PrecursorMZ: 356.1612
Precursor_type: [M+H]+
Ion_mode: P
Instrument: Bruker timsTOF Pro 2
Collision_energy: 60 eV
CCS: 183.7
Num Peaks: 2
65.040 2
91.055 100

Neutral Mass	355.1532
Candidate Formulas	C19H21N3O4 (+2.0 ppm), C14H27FNO6P (-5.9 ppm), C19H24ClF2NO (+7.0 ppm), C16H22F5NO2 (-8.9 ppm); 57 CHNOPSFCl formulas within 10 ppm
Formula	C19H21N3O4
Diagnostic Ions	91.055 = benzyl/tropylium
Smiles	O=C1CC(C(=O)N2CC(c3cc(CO)on3)C2)CN1Cc1ccccc1
